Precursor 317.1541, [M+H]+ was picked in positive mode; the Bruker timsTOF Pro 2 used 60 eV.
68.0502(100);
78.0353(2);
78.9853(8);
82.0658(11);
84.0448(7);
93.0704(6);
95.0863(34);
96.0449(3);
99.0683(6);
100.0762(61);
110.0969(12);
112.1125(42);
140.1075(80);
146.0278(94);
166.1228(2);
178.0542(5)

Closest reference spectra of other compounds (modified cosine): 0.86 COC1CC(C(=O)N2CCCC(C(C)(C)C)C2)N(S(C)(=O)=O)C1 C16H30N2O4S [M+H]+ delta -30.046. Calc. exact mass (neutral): 316.1457. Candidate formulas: C14H24N2O4S (+3.6 ppm), C12H27ClFN2O2P (-4.6 ppm), C15H25O5P (+9.1 ppm); 44 CHNOPSFCl formulas within 10 ppm. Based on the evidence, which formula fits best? C14H24N2O4S. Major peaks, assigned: 146.0278 C5H8NO2S+; 140.1075 C8H14NO+; 68.0502 C4H6N+. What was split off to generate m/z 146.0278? C9H17NO2. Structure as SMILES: COC1CC(C(=O)N2CC3CCCC3C2)N(S(C)(=O)=O)C1. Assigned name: (2R,4S)-1-methanesulfonyl-4-methoxy-2-{octahydrocyclopenta[c]pyrrole-2-carbonyl}pyrrolidine.
